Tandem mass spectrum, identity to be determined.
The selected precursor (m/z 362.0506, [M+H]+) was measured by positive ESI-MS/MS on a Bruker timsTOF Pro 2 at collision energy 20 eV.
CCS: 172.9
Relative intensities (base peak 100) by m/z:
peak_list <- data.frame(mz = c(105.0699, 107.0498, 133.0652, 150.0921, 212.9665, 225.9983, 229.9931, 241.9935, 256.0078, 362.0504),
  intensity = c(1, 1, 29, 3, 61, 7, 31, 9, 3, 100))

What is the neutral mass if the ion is [M+H]+? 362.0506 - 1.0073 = 361.0433 Da.
Allowing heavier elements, C16H16BrN3O2 fits at +2.0 ppm (RDBE 10).
Diagnostic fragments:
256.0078 C9H11BrN3O+, loss of C7H6O
241.9935 C8H9BrN3O+, loss of C8H8O
229.9931 C7H9BrN3O+, loss of C9H8O
225.9983 C8H9BrN3+, loss of C8H8O2
212.9665 C7H6BrN2O+, loss of C9H11NO
133.0652 C9H9O+, loss of C7H8BrN3O
Substructures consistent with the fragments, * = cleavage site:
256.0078 *C(*)CNC(=O)c1[nH]nc(C2CC2)c1Br
241.9935 *CNC(=O)c1[nH]nc(C2CC2)c1Br
229.9931 *NC(=O)c1[nH]nc(C2CC2)c1Br
212.9665 *C(=O)c1[nH]nc(C2CC2)c1Br
Taken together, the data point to O=C(NCC1Cc2ccccc2O1)c1[nH]nc(C2CC2)c1Br (C16H16BrN3O2).
